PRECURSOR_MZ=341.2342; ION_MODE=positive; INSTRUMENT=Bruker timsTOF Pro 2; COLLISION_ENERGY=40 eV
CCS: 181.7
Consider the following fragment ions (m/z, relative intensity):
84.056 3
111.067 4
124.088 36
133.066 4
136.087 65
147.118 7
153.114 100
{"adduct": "[M+H]+", "precursor_ion": "C20H29N4O+", "formula": "C20H28N4O", "rdbe": "9", "groups": "amide, benzene ring", "smiles": "CC(C)(C)c1ccc(CCC(=O)NCCc2nncn2C2CC2)cc1", "name": "3-(4-tert-butylphenyl)-N-[2-(4-cyclopropyl-4H-1,2,4-triazol-3-yl)ethyl]propanamide"}
